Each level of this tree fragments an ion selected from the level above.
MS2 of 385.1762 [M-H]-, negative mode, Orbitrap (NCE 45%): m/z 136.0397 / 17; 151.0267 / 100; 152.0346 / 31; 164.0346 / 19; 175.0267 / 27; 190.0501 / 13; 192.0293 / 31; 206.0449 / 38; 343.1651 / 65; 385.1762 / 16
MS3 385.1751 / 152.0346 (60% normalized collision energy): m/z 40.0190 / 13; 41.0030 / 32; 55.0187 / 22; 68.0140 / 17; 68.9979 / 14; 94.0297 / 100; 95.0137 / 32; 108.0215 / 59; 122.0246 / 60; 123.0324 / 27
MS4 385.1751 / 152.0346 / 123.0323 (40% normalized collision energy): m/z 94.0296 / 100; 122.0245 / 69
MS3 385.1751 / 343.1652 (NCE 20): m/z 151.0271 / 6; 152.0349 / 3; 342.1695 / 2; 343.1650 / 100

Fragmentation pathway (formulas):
C21H25N2O5-, minus C14H19NO2 gives C7H6NO3-, minus CHO gives C6H5NO2-
C21H25N2O5-, minus C2H2O gives C19H23N2O4-
Formula	C21H26N2O5
Class	Benzoxazines / Benzoxazinones
Name	Olodaterol
Smiles	COc1ccc(CC(C)(C)NCC(O)c2cc(O)cc3c2OCC(=O)N3)cc1
